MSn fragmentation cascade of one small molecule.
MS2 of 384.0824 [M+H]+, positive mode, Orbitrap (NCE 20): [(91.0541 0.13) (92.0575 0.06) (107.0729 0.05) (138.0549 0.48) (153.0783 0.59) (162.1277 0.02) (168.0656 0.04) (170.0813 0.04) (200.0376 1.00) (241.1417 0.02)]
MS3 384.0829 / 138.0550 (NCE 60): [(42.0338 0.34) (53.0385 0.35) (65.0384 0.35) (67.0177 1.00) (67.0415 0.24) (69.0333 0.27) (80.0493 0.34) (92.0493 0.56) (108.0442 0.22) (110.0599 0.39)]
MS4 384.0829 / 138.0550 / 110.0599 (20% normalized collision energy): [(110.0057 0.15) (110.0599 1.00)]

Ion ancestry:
C16H16F2N3O4S+, minus C9H8F2N2O2S gives C7H8NO2+, minus CO gives C6H8NO+
1. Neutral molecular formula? C16H15F2N3O4S
2. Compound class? Organoheterocyclic compounds > Benzimidazoles > Sulfinylbenzimidazoles
3. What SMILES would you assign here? COc1ccnc(C[S+]([O-])c2nc3ccc(OC(F)F)cc3[nH]2)c1OC
4. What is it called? pantoprazole
